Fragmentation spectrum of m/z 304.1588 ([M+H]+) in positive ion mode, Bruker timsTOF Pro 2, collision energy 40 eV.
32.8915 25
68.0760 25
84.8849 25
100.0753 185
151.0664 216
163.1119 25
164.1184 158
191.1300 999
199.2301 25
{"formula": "C15H21N5S", "fragments": "191.1300 C10H15N4+, 164.1184 C9H14N3+", "rdbe": "8", "smiles": "CNc1cc(N2CCCC2CNCc2ccsc2)ncn1"}
